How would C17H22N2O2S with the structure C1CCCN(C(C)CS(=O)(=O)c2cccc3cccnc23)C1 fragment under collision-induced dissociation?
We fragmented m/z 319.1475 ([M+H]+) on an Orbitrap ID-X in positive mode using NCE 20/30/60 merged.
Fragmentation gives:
```
112.1120 | 100.0 (C7H14N+)
128.0498 | 4.9 (C9H6N+)
178.0321 | 3.5 (C9H8NOS+)
180.9840 | 2.9
205.0430 | 8.8 (C10H9N2OS+)
206.0270 | 3.2 (C10H8NO2S+)
208.0430 | 2.0 (C10H10NO2S+)
224.0376 | 9.0
234.0587 | 25.4 (C12H12NO2S+)
319.1476 | 12.1 (C17H23N2O2S+)
```
